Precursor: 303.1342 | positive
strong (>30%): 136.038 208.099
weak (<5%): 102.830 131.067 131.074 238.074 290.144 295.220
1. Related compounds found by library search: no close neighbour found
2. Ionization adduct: [M+H]+
3. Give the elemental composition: C16H18N2O4
4. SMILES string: COC1CC(COc2cccnc2)N(C(=O)c2ccoc2)C1
5. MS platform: Bruker timsTOF Pro 2
6. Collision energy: 20/40/60 eV combined
7. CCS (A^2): 238.8
